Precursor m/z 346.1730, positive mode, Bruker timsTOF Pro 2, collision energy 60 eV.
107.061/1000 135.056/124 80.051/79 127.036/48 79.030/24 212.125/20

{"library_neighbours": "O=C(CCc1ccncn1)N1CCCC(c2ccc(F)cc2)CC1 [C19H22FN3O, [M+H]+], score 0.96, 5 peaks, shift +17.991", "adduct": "[M+H]+", "formula": "C19H21F2N3O", "fragments": "135.056 C7H7N2O+; 127.036 C7H5F2+", "rdbe": "10", "name": "1-{4-[(3,4-difluorophenyl)methyl]piperidin-1-yl}-3-(pyrimidin-4-yl)propan-1-one", "smiles": "O=C(CCc1ccncn1)N1CCC(Cc2ccc(F)c(F)c2)CC1"}
